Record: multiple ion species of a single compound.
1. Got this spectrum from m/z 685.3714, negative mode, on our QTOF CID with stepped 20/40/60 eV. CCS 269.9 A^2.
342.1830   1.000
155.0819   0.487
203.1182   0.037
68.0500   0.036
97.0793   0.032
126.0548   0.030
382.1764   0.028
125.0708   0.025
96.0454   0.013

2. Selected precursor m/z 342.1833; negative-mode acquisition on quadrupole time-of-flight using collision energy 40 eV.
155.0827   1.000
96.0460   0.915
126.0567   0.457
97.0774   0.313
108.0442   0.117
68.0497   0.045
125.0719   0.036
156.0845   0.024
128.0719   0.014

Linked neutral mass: 343.1893 from 685.3714 as [2M-H]-; 343.1906 from 342.1833 as [M-H]-
{"formula": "C19H25N3O3", "fragments": "from the [M-H]- precursor, 155.0827 C7H11N2O2-; 126.0567 C6H8NO2-; 108.0442 C6H6NO-; 97.0774 C5H9N2-; 96.0460 C5H6NO-", "smiles": "c1ccccc1C1CC(CNC(=O)N2CCC3(CC2)NC(=O)CO3)C1"}
